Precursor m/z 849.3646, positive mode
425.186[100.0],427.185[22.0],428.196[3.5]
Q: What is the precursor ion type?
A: [2M+H]+
Q: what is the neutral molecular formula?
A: C22H25ClN6O
Q: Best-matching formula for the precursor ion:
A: C44H51Cl2N12O2+
Q: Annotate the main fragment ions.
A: 425.186 C22H26ClN6O+
Q: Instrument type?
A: Bruker timsTOF Pro 2
Q: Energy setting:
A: 20 eV
Q: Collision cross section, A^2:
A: 262.9
